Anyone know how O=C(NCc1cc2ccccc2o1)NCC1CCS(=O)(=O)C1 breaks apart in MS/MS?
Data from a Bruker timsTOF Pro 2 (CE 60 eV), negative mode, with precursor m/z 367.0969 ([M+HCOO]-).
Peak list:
# mass/charge	Rel. Int.	assignment
63.9621	12	O2S-
83.0265	3	C3H3N2O-
119.0504	100	C8H7O-
144.0443	7	C9H6NO-
146.0616	79	C9H8NO-
Collision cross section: 189.6
